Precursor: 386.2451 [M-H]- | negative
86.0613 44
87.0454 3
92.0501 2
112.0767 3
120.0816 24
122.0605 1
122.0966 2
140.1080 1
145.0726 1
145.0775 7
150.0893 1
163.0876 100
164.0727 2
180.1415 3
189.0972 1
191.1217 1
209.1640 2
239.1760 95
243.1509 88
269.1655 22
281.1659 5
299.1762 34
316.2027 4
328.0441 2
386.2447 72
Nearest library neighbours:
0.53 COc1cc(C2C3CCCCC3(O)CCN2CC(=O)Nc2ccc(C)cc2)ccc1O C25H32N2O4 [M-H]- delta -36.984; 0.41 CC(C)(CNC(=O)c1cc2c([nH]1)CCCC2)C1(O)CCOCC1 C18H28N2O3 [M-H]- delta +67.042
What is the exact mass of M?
387.2522
Formula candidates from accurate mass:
C22H33N3O3 (+0.5 ppm), C20H32F3N3O (+6.8 ppm), C14H34FN5O6 (+7.9 ppm); 31 CHNOPSFCl formulas within 10 ppm
Molecular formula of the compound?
C22H33N3O3
Precursor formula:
C22H32N3O3-
Which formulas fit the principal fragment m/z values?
243.1509 C15H19N2O-, 239.1760 C13H23N2O2-, 163.0876 C9H11N2O-
Structure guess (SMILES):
CC(C)C(=O)NC1CCOC2(CCN(C(=O)c3cc4c([nH]3)CCCC4)CC2)C1
What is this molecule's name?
2-methyl-N-[9-(4,5,6,7-tetrahydro-1H-indole-2-carbonyl)-1-oxa-9-azaspiro[5.5]undecan-4-yl]propanamide
Instrument:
Bruker timsTOF Pro 2
Energy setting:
40 eV
CCS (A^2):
194.5
